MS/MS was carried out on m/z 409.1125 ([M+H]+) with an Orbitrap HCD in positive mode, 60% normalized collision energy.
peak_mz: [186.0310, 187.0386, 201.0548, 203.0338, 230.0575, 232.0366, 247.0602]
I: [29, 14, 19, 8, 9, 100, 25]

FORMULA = C19H20O10
CLASS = 1-benzopyrans
NAME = Khelloside
SMILES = COc1c2ccoc2cc2oc(COC3OC(CO)C(O)C(O)C3O)cc(=O)c12
MAIN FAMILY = Apiaceae
